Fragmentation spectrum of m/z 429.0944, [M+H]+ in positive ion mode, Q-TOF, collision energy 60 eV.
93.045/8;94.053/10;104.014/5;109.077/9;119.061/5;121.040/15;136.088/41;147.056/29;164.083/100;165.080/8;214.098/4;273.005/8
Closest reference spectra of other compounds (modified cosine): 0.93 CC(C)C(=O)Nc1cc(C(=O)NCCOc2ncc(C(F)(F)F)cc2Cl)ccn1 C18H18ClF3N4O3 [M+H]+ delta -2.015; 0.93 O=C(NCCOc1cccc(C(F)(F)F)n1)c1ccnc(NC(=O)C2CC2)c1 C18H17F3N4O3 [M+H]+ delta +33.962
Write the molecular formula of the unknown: C18H16ClF3N4O3
Give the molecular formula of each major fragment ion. 94.053 C5H6N2+
Functional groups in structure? amide, pyridine, trifluoromethyl, aryl chloride
Top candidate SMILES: O=C(NCCOc1ncc(C(F)(F)F)cc1Cl)c1ccnc(NC(=O)C2CC2)c1
